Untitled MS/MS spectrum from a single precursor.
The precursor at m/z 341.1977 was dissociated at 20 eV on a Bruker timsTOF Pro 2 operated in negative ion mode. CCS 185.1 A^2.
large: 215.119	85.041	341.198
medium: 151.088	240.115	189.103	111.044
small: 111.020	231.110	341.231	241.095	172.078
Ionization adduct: [M-H]-. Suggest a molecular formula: C19H26N4O2. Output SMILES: C1(NC(=O)NC(C)c2nc(C(C)(C)C)no2)CC(c2ccccc2)C1.
